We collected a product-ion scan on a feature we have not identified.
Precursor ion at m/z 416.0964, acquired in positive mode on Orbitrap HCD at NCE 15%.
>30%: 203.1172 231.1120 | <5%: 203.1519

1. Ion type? [M+H]+
2. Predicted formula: C20H22BrN3O2
3. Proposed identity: N-{1-[(3-bromo-4-methylanilino)carbonyl]cyclohexyl}-2-pyridinecarboxamide
4. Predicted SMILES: Cc1ccc(NC(=O)C2(NC(=O)c3ccccn3)CCCCC2)cc1Br
